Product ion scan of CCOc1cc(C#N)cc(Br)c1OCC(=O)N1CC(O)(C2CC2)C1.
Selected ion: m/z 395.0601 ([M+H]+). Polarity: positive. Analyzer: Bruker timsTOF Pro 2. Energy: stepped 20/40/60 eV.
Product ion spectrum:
abundant: 395.060 [C17H20BrN2O4+]. less abundant: 96.081 [C6H10N+],72.045 [C3H6NO+],225.950 [C8H5BrNO2+],253.982 [C10H9BrNO2+],86.061 [C4H8NO+],119.037 [C7H5NO+],155.095 [C8H13NO2+].
Collision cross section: 190.5
